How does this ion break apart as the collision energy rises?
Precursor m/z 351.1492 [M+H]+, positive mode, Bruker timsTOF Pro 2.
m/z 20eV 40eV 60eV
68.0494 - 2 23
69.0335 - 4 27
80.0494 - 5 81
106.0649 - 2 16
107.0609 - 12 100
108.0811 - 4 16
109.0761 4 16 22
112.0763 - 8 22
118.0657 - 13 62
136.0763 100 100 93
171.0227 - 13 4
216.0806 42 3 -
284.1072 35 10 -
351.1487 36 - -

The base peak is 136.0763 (C8H10NO+) when the collision energy is low and 107.0609 (C6H7N2+) when it is high.
Base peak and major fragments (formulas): 284.1072 C12H18N3O3S+, 136.0763 C8H10NO+, 118.0657 C8H8N+, 112.0763 C6H10NO+, 109.0761 C6H9N2+, 108.0811 C7H10N+, 107.0609 C6H7N2+, 106.0649 C7H8N+. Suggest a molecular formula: C16H22N4O3S. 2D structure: Cn1cc(C2CS(=O)(=O)CCN2C(=O)CCCn2cccc2)cn1.
